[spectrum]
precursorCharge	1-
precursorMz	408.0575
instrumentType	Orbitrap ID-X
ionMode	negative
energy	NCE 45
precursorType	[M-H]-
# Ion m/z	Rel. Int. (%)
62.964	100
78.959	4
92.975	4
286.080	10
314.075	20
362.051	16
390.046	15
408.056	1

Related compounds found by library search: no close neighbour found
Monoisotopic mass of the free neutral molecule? 409.0651
What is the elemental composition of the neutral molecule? C14H15F3N3O6P
Detected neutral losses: H2O (water) to 390.046
What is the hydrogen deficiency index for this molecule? 8
Which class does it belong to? Diazanaphthalenes / Benzodiazines
Identify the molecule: Fanapanel
Deduced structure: O=c1[nH]c2cc(C(F)(F)F)c(N3CCOCC3)cc2n(CP(=O)(O)O)c1=O
